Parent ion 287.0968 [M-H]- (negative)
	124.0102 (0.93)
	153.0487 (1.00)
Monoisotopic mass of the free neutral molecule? 288.1045
Anyone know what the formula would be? C14H16N4OS
Deduce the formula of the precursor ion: C14H15N4OS-
Structure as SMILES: C(NC(=O)Nc1ccc(SCC)nc1)c1ccccn1
Instrument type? Bruker timsTOF Pro 2
CE: 20 eV
CCS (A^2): 174.1
